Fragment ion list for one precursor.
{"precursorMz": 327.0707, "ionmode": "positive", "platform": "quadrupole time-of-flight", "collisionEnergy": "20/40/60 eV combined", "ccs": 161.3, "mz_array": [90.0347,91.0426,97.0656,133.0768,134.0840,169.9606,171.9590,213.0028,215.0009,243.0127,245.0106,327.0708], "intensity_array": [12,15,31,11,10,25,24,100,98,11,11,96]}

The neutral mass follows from [M+H]+ as 327.0707 - 1.0073 = 326.0634 Da.
Allowing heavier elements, C14H19BrN2O2 fits at +1.3 ppm (RDBE 6).
Main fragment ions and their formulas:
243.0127 C9H12BrN2O+, loss of C5H8O
213.0028 C8H10BrN2+, loss of C6H10O2
169.9606 C6H5BrN+, loss of C8H15NO2
133.0768 C8H9N2+, loss of C6H11BrO2
97.0656 C6H9O+, loss of C8H11BrN2O
91.0426 C6H5N+, loss of C8H15BrNO2
90.0347 C6H4N+, loss of C8H16BrNO2
Candidate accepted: Cc1cc(Br)cnc1N1CCOC(C2CCCO2)C1, C14H19BrN2O2.
